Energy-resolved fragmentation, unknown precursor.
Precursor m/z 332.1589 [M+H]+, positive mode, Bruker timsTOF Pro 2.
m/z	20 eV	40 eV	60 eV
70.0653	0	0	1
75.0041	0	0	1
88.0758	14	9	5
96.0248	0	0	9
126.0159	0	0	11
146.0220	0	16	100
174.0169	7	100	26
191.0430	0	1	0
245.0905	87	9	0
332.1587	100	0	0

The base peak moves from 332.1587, C15H21F3N3O2+, at the lowest energy to 146.0220, C6H3F3N+, at the highest.
fragments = 245.0905 C11H12F3N2O+, 174.0169 C7H3F3NO+, 146.0220 C6H3F3N+, 88.0758 C4H10NO+
formula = C15H20F3N3O2
smiles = CC(C)(CNC(=O)c1ccc(C(F)(F)F)nc1)N1CCOCC1
